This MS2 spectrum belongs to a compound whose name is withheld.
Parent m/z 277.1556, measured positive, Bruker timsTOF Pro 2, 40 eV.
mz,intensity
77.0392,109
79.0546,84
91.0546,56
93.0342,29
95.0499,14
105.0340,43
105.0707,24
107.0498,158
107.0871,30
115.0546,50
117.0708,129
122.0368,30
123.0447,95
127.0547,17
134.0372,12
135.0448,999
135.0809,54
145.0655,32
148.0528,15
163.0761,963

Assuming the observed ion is [M+H]+, M is 277.1556 - 1.0073 = 276.1483 Da.
Accurate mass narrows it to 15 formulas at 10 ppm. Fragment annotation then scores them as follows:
C15H20N2O3 +3.4 ppm, 99%
C10H21ClN6O +6.5 ppm, 75%
C8H17FN8O2 +9.0 ppm, 65%
Best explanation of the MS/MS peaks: C15H20N2O3 (+3.4 ppm, RDBE 7).
Key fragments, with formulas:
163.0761 C10H11O2+, loss of C5H10N2O
135.0809 C9H11O+, loss of C6H10N2O2
135.0448 C8H7O2+, loss of C7H14N2O
123.0447 C7H7O2+, loss of C8H14N2O
117.0708 C9H9+, loss of C6H12N2O3
107.0498 C7H7O+, loss of C8H14N2O2
91.0546 C7H7+, loss of C8H14N2O3; benzyl/tropylium
79.0546 C6H7+, loss of C9H14N2O3
77.0392 C6H5+, loss of C9H16N2O3; phenyl
Bond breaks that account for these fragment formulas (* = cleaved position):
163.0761 *Cc1cccc2c1OCCCO2
This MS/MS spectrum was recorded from O=C1NCCCC1NCc1cccc2c1OCCCO2, which has the formula C15H20N2O3.
